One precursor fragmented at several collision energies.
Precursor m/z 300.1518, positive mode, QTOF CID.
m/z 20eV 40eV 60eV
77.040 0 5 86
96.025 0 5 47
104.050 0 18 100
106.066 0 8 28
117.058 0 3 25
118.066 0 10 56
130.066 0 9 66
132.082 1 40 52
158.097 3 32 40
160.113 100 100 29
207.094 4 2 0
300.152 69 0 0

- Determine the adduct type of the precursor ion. [M+H]+
- Which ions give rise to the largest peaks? 96.025 C5H3FN+
- Which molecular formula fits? C17H18FN3O
- Suggested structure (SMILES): O=C(NC1CCCN(c2ccccc2)C1)c1ccc(F)cn1
